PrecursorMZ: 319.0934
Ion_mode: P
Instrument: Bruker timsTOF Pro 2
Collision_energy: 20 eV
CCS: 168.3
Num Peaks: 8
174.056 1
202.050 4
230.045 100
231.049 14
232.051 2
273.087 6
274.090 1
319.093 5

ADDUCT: [M+H]+
FORMULA: C15H14N2O6
NAME: (2R)-2-{[5-(2,3-dihydro-1,4-benzodioxin-6-yl)-1,3-oxazol-4-yl]formamido}propanoic acid
SMILES: CC(NC(=O)c1ncoc1-c1ccc2c(c1)OCCO2)C(=O)O
